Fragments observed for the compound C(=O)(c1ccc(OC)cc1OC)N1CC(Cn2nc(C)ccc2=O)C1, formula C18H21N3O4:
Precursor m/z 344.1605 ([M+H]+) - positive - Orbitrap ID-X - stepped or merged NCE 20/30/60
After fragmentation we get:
major [above 30% of base peak]: m/z 165.055 [C9H9O3+] 181.097 344.161 [C18H22N3O4+]
moderate [5-30%]: m/z 122.036 123.055 [C6H7N2O+]
minor [below 5%]: m/z 109.065 [C7H9O+] 111.055 [C5H7N2O+] 135.044 [C8H7O2+] 168.042
